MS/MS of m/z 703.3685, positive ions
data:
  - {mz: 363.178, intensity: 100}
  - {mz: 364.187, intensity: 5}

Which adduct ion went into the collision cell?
[2M+Na]+
Formula:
C19H24N4O2
Instrument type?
Bruker timsTOF Pro 2
CE:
60 eV
Collision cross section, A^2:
253.2
